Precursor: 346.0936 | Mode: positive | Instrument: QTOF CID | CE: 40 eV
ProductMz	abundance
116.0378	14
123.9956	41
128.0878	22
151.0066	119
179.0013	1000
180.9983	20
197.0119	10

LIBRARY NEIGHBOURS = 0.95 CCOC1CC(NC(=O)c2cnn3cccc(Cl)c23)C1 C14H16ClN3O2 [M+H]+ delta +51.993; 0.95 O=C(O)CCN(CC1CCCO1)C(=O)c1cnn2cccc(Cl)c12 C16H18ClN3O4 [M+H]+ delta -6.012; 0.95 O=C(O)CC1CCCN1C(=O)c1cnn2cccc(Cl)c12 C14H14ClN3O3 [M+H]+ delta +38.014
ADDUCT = [M+H]+
NEUTRAL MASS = 345.0856
CANDIDATE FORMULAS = C9H21FN5O2PS2 (+1.4 ppm), C15H15ClF3N3O (+2.2 ppm), C13H11F4N5O2 (+4.2 ppm); 83 CHNOPSFCl formulas within 10 ppm
FORMULA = C15H15ClF3N3O
FRAGMENTS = 179.0013 C8H4ClN2O+
NAME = 1-{5-chloropyrazolo[1,5-a]pyridine-2-carbonyl}-2,2-dimethyl-3-(trifluoromethyl)pyrrolidine
SMILES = CC1(C)C(C(F)(F)F)CCN1C(=O)c1cc2cc(Cl)ccn2n1
